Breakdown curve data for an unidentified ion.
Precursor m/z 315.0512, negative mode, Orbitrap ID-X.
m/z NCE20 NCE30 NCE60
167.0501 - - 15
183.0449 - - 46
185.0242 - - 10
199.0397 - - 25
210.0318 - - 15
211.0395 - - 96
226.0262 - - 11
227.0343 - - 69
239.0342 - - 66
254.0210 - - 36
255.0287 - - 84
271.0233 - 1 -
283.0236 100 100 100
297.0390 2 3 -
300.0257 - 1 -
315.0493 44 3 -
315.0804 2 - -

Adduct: [M-H]-
Formula: C16H12O7
Smiles: COCc1c(O)cc2c(c1O)C(=O)c1c(O)cc(O)cc1C2=O
